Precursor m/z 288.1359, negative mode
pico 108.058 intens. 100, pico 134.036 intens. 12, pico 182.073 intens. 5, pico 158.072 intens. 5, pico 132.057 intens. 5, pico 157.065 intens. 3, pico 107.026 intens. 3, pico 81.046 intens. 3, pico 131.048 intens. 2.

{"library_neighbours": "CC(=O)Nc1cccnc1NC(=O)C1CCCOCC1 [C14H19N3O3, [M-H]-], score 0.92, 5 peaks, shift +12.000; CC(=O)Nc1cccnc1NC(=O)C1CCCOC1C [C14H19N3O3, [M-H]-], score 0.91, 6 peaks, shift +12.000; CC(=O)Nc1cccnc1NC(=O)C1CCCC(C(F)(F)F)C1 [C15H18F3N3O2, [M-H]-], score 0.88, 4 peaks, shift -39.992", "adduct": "[M-H]-", "formula": "C15H19N3O3", "fragments": "182.073 C11H8N3-; 158.072 C9H8N3-; 134.036 C6H4N3O-; 132.057 C7H6N3-; 108.058 C5H6N3-", "name": "rac-(2R,3S)-2-cyclopropyl-N-(3-acetamidopyridin-2-yl)oxolane-3-carboxamide", "smiles": "CC(=O)Nc1cccnc1NC(=O)C1CCOC1C1CC1", "instrument": "Bruker timsTOF Pro 2", "collision_energy": "60 eV", "ccs": "169.9"}
